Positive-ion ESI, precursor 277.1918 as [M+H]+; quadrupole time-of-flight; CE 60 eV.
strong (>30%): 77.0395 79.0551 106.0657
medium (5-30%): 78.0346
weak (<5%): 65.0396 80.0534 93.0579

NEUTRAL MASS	276.1838
PRECURSOR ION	C16H25N2O2+
FRAGMENTS	106.0657 C7H8N+, 79.0551 C6H7+, 78.0346 C5H4N+, 77.0395 C6H5+
FORMULA	C16H24N2O2
RDBE	6
GROUPS	ester; methoxy; secondary amine; pyridine
SMILES	COC(=O)C1(CNCc2cccnc2C)CCCCC1
NAME	methyl 1-({[(2-methylpyridin-3-yl)methyl]amino}methyl)cyclohexane-1-carboxylate
